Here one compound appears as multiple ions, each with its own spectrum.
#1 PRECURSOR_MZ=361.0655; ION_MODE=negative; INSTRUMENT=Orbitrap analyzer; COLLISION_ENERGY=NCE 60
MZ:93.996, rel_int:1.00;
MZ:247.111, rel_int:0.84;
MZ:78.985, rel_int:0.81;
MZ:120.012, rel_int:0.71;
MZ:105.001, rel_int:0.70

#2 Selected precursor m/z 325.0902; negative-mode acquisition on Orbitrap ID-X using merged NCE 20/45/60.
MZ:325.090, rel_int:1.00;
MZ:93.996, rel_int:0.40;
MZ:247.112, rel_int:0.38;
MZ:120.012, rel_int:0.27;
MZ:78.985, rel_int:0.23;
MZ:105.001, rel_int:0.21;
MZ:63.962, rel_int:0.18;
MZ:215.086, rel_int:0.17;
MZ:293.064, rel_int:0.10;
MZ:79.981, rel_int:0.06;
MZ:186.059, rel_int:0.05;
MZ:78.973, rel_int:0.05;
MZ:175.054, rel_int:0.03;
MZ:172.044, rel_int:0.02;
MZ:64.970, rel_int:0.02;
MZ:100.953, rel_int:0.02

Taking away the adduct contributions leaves 326.0961 from 361.0655 as [M+Cl]-; 326.0975 from 325.0902 as [M-H]-.
Formula	C11H22N2O5S2
Fragments	from the [M-H]- precursor, 247.112 C10H19N2O3S-; 120.012 C3H6NO2S-; 105.001 C3H5O2S-; 93.996 CH4NO2S-; 78.985 CH3O2S-
Smiles	COC1(CNS(=O)(=O)C2CC2)CCN(S(C)(=O)=O)CC1
